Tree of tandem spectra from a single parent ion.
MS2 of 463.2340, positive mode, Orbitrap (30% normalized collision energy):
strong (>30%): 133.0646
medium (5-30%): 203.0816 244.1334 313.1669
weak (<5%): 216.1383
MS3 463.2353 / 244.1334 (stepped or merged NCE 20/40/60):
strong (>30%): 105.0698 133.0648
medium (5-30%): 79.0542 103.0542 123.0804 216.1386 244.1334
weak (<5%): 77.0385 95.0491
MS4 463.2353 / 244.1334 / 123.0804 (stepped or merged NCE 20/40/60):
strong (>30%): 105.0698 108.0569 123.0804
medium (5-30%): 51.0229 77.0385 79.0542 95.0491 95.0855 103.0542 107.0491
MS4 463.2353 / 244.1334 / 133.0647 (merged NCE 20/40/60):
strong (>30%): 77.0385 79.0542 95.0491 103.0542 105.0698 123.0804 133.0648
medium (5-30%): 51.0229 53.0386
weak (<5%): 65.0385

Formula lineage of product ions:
C26H31N4O4+, minus C11H13N3O2 gives C15H18NO2+, minus C6H9NO gives C9H9O+
Which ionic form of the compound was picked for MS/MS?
[M+H]+
Candidate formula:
C26H30N4O4
Which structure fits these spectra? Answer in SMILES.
Cc1cc(C)cc(C(=O)N2CCCC(C(=O)NCc3cccc(C4(C)NC(=O)NC4=O)c3)C2)c1
